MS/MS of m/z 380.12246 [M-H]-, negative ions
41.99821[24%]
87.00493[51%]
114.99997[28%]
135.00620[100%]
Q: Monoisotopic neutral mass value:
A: 381.1300
Q: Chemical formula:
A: C18H18F3N3O3
Q: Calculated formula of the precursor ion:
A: C18H17F3N3O3-
Q: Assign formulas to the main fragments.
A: 135.00620 C5H2F3O-; 114.99997 C5HF2O-; 87.00493 C4HF2-; 41.99821 CNO-
Q: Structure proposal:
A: O=C(Nc1ccc(C)cc1)N1CCN(C(=O)c2ccoc2C(F)(F)F)CC1
Q: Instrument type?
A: Orbitrap ID-X
Q: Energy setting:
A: NCE 60
